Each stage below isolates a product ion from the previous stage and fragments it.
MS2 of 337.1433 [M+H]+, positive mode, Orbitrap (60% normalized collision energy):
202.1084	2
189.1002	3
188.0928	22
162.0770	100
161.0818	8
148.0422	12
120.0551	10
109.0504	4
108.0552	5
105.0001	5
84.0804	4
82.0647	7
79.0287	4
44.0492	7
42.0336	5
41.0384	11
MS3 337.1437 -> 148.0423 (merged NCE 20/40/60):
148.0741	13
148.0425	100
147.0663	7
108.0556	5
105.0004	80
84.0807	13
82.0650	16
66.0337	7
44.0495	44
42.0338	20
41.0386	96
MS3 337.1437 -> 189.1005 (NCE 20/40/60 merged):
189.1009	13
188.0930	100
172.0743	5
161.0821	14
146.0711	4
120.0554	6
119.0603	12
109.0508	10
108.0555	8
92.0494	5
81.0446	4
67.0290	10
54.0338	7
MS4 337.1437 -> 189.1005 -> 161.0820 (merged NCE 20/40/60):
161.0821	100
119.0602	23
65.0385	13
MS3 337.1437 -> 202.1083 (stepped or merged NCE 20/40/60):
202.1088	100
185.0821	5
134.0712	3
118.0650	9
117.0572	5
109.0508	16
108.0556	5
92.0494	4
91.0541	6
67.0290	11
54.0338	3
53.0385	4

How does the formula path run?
C14H21N6O2S+ -(C9H11N5)-> C5H10NO2S+
C14H21N6O2S+ -(C5H10NO2S)-> C9H11N5+ -(CH2N)-> C8H9N4+
C14H21N6O2S+ -(C4H9NO2S)-> C10H12N5+
Q: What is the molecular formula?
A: C14H20N6O2S
Q: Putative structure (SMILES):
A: n1c(C)cc(N2CC(CN(C)S(=O)(=O)C3CC3)C2)n2ncnc12
